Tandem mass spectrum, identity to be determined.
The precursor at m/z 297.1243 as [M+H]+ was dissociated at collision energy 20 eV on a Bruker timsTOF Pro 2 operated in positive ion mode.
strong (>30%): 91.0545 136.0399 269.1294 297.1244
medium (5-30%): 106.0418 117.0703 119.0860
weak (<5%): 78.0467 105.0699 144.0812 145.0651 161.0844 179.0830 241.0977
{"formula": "C17H16N2O3", "smiles": "O=C(NCc1ccc([N+](=O)[O-])cc1)C1(c2ccccc2)CC1"}
